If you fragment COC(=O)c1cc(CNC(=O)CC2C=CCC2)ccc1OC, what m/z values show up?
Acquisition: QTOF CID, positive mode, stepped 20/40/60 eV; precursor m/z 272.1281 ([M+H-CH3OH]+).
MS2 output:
strong (>30%): 149.061 [C9H9O2+]
medium (5-30%): 272.129 [C16H18NO3+] 164.070 [C9H10NO2+] 132.045 [C8H6NO+] 106.042 [C7H6O+] 91.054 [C7H7+] 89.039 [C7H5+] 81.070 [C6H9+] 78.046 [C6H6+] 77.039 [C6H5+]
weak (<5%): 106.066 [C7H8N+] 105.034 [C7H5O+]
CCS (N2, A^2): 164.9
